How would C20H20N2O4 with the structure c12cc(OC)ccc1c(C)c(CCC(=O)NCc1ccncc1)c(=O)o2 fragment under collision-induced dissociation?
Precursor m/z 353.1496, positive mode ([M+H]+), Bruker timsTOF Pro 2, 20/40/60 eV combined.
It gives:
91.0547 2
108.0687 2 C6H8N2+
115.0549 2 C9H7+
132.0578 3 C9H8O+
144.0582 2 C10H8O+
147.0809 2 C10H11O+
160.0527 3 C10H8O2+
175.0761 12 C11H11O2+
203.0712 100 C12H11O3+
217.0868 10 C13H13O3+
245.0814 55 C14H13O4+
353.1504 18 C20H21N2O4+
CCS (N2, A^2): 183.8
